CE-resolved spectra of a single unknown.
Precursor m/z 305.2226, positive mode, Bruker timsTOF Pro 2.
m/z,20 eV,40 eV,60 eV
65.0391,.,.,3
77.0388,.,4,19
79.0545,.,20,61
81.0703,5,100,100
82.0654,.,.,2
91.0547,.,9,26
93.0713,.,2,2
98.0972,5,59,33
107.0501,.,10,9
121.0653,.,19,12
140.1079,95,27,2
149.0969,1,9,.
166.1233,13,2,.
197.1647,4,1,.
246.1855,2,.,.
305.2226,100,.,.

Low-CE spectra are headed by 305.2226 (C18H29N2O2+); high-CE spectra are headed by 81.0703 (C6H9+).
1. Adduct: [M+H]+
2. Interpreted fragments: 166.1233 C10H16NO+, 140.1079 C8H14NO+, 121.0653 C8H9O+, 107.0501 C7H7O+, 98.0972 C6H12N+, 91.0547 C7H7+, 81.0703 C6H9+, 79.0545 C6H7+
3. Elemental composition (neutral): C18H28N2O2
4. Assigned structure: CC(=O)NC1CCC(NC(C)COc2ccccc2C)CC1
